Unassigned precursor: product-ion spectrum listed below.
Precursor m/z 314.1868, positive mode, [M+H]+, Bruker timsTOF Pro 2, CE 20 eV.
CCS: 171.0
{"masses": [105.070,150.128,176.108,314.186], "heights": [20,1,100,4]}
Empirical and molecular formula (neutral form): C18H23N3O2
What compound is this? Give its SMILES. CCN(CCc1ccccc1)C(=O)Nc1c(C)noc1C1CC1
